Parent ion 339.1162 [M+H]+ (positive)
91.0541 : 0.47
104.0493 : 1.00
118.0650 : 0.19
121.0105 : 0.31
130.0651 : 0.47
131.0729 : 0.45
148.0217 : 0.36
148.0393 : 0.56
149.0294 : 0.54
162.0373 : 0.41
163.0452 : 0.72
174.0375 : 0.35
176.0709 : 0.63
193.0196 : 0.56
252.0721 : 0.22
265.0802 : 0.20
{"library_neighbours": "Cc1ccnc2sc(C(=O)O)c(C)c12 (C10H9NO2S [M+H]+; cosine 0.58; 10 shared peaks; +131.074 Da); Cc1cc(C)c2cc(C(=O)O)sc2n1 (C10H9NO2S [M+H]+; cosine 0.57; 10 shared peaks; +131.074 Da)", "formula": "C19H18N2O2S", "groups": "ester, aniline nitrogen, benzene ring, thiazole", "smiles": "CCOC(=O)c1ccc(N(C)c2csc(-c3ccccc3)n2)cc1", "name": "Neuropathiazol", "instrument": "Orbitrap ID-X", "collision_energy": "NCE 60"}
